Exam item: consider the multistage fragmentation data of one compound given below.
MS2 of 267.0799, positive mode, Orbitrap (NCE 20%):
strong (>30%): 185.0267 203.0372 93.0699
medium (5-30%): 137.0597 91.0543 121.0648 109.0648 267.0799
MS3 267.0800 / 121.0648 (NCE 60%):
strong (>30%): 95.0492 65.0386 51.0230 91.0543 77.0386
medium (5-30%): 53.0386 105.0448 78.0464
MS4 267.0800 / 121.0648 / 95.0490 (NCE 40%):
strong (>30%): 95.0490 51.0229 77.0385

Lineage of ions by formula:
C12H15N2O3S+, minus C4H6N2O2S gives C8H9O+, minus C2H2 gives C6H7O+
1. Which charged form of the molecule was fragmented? [M+H]+
2. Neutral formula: C12H14N2O3S
3. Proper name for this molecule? 1-[(2-methoxy-5-methylphenyl)sulfonyl]-3-methyl-1H-pyrazole
4. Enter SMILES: O(C)c1ccc(C)cc1S(=O)(=O)n1ccc(C)n1
